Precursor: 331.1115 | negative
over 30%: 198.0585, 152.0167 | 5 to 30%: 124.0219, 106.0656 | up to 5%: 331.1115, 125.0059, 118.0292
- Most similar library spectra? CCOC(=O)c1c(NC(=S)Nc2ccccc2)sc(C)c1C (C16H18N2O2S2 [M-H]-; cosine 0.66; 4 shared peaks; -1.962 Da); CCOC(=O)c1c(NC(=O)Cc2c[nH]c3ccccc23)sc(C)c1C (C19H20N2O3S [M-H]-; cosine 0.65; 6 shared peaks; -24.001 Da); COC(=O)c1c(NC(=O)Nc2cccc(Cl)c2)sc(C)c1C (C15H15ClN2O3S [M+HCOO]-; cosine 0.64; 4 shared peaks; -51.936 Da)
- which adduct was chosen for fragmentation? [M-H]-
- Formula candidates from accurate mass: C9H24N4O5S2 (-0.1 ppm), C10H14F6N6 (+1.1 ppm), C11H23Cl2FN4O2 (+1.7 ppm), C17H20N2O3S (-2.1 ppm), C17H17F5O (-3.6 ppm); 38 CHNOPSFCl formulas within 5 ppm
- State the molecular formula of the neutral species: C17H20N2O3S
- Fragment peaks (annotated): 198.0585 C9H12NO2S-, 152.0167 C7H6NOS-, 124.0219 C6H6NS-
- Best-matching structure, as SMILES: CCOC(=O)c1c(NC(=O)Nc2ccccc2C)sc(C)c1C
- Which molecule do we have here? ethyl 4,5-dimethyl-2-[(2-toluidinocarbonyl)amino]-3-thiophenecarboxylate
- MS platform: Orbitrap ID-X
- CE: NCE 15/20/60 merged
